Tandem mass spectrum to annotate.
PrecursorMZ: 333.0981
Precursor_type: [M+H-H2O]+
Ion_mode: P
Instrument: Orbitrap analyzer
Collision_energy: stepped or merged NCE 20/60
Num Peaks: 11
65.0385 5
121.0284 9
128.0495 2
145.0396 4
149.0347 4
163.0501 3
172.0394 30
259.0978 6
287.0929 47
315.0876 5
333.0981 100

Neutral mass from [M+H-H2O]+: 333.0981 + 17.0033 = 350.1014 Da.
Candidates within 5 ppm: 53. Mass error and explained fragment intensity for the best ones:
C14H19FO9 +0.2 ppm, 62%
C18H14N4O4 -0.3 ppm, 100%
C9H24FN4O3PS2 +0.7 ppm, 75%
C10H16ClFN8O3 -1.2 ppm, 95%
C11H20ClN6O3P -2.6 ppm, 65%
In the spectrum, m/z 259.0978 is attributed to C16H11N4+ from C18H14N4O4, which C10H16ClFN8O3 cannot reproduce.
Most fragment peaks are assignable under C18H14N4O4, so it is kept (-0.3 ppm, RDBE 14).
Can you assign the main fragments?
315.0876 C18H11N4O2+, loss of water (H2O)
287.0929 C17H11N4O+, loss of formic acid (or H2O + CO) (CH2O2)
259.0978 C16H11N4+, loss of C2H2O3
121.0284 C7H5O2+, loss of C11H8N4O
Annotated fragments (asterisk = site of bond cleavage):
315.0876 *C(=O)c1cccc(Nc2nccc(Nc3ccccc3C(*)=O)n2)c1
259.0978 *c1cccc(Nc2nccc(Nc3ccccc3*)n2)c1
Compound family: Benzoic acids and derivatives
Hit: Bisanilinopyrimidine, 3q, C18H14N4O4, O=C(O)c1cccc(Nc2nccc(Nc3ccccc3C(=O)O)n2)c1
